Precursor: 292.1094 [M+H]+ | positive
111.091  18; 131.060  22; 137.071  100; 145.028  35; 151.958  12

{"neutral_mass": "291.1019", "formula": "C14H14FN3O3", "groups": "carboxylic acid; amide; benzene ring; pyrazole; aryl fluoride", "name": "2-fluoro-5-(1,3,5-trimethyl-1H-pyrazole-4-amido)benzoic acid", "smiles": "Cc1nn(C)c(C)c1C(=O)Nc1ccc(F)c(C(=O)O)c1", "instrument": "Orbitrap ID-X", "collision_energy": "30% (normalized)"}
